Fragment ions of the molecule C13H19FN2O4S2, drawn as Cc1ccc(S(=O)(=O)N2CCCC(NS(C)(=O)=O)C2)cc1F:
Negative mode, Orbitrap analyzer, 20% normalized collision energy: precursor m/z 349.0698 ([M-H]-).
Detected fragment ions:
s (30-100%) | 349.0690
m (5-30%) | 173.0071
w (0-5%) | 188.0180; 93.9963
